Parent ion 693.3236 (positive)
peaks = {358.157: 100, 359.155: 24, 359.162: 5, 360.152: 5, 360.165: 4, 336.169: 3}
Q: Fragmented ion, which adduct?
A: [2M+Na]+
Q: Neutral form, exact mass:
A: 335.1667
Q: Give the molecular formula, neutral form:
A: C17H25N3O2S
Q: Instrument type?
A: Bruker timsTOF Pro 2
Q: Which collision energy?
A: 40 eV
Q: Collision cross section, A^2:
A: 247.6
